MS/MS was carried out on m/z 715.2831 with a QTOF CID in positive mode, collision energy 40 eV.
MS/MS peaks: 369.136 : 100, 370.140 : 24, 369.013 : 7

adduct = [2M+Na]+
formula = C17H22N4O2S
precursor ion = C34H44N8NaO4S2+
